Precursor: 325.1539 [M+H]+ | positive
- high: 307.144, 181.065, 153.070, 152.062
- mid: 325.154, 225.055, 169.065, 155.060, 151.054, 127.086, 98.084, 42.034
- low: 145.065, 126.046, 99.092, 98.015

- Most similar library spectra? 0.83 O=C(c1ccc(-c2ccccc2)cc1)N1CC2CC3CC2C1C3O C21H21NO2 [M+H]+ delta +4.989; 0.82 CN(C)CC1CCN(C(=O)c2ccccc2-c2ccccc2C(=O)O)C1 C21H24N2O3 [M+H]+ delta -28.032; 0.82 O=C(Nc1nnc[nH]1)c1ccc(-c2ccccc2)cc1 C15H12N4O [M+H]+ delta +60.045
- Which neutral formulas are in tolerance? C17H22F2N2S (-1.7 ppm), C19H20N2O3 (-2.4 ppm), C12H17FN8O2 (+2.4 ppm), C19H23ClF2 (+3.1 ppm); 22 CHNOPSFCl formulas within 5 ppm
- Which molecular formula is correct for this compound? C19H20N2O3
- What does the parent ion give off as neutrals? H2O (water) to 307.144
- Which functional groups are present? carboxylic acid, amide, tertiary amine, benzene ring, piperazine
- Connectivity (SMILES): CN1CCN(C(=O)c2ccccc2-c2ccccc2C(=O)O)CC1
- Instrument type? Orbitrap ID-X, MSn scans merged into one pseudo-MS2
- Which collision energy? stepped or merged NCE 20/30/40/60
